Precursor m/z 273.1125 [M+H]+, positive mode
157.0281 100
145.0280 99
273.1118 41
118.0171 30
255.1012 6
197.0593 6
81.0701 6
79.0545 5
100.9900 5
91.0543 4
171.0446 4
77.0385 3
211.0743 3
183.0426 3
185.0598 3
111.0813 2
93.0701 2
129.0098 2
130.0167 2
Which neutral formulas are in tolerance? C9H22ClN2O3P (-1.6 ppm), C17H12N4 (-3.6 ppm), C11H17ClN4O2 (+4.5 ppm), C8H21ClN4O2S (-7.9 ppm); 28 CHNOPSFCl formulas within 10 ppm. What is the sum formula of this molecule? C11H17ClN4O2. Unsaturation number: 5. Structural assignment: Nc1ncnc(NCC(CO)C2CCOC2)c1Cl. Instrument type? Bruker timsTOF Pro 2. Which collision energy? 40 eV.
